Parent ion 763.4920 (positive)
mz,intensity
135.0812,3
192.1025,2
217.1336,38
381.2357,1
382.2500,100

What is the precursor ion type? [2M+H]+. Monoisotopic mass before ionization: 381.2416. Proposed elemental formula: C23H31N3O2. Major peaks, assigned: 382.2500 C23H32N3O2+; 217.1336 C13H17N2O+; 135.0812 C9H11O+. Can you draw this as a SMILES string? CCN1CCN(c2ccc(C(=O)N(C)CCc3ccccc3OC)cc2)CC1. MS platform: Bruker timsTOF Pro 2. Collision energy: stepped 20/40/60 eV. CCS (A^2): 279.5.
